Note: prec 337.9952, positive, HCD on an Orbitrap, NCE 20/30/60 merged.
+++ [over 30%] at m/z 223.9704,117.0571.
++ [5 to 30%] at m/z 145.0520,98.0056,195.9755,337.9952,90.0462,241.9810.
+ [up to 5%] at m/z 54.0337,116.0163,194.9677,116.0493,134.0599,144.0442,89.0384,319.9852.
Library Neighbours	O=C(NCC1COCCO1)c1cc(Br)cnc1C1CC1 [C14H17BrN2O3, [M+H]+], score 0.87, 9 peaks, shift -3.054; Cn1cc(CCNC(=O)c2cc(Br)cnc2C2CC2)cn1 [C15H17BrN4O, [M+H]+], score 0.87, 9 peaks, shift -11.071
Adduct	[M+H]+
Formula	C13H12BrN3OS
Fragments	223.9704 C9H7BrNO+; 195.9755 C8H7BrN+; 194.9677 C8H6BrN+; 145.0520 C9H7NO+; 117.0571 C8H7N+; 116.0493 C8H6N+; 98.0056 C4H4NS+
Smiles	O=C(NCc1nccs1)c1cc(Br)cnc1C1CC1
